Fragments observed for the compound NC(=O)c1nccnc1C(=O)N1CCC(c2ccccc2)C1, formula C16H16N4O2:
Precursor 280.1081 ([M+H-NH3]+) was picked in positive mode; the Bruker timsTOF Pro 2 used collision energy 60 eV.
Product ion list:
+, below 5% at m/z 127.0544 [C10H7+] 131.0856 [C10H11+].
++, 5-30% at m/z 65.0389 77.0385 [C6H5+] 79.0291 [C4H3N2+] 103.0543 [C8H7+] 115.0545 [C9H7+] 116.0627 [C9H8+] 128.0621 [C10H8+] 129.0696 [C10H9+].
+++, above 30% of base peak at m/z 91.0547 [C7H7+].
Ion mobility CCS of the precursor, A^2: 162.5
